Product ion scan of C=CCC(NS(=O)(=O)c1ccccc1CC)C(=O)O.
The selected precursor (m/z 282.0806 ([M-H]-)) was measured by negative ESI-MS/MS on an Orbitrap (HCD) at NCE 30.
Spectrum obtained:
63.962 -- 5 (O2S-) / 72.009 -- 4 (C2H2NO2-) / 169.032 -- 100 (C8H9O2S-) / 184.043 -- 29 (C8H10NO2S-) / 282.080 -- 3 (C13H16NO4S-)
